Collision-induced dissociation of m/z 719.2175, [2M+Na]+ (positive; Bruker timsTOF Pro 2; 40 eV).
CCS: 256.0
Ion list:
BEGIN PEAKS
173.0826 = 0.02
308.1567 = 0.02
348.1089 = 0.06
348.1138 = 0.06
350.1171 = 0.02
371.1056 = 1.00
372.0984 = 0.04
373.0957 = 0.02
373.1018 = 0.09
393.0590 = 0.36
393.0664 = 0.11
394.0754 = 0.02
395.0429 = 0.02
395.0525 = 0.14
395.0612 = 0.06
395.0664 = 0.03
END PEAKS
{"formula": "C17H20N2O4S"}
